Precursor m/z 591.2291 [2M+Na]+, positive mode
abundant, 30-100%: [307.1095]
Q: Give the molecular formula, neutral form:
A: C13H20N2O3S
Q: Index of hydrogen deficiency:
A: 5
Q: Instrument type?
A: Bruker timsTOF Pro 2
Q: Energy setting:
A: stepped 20/40/60 eV
Q: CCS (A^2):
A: 245.8
